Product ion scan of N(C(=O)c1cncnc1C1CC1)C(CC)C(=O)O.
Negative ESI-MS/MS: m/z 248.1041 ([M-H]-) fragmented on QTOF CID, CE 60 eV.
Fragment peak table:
93.046, 78
117.046, 100
119.061, 25
133.028, 20
145.041, 14
146.036, 13
172.052, 19
173.059, 22
CCS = 159.1
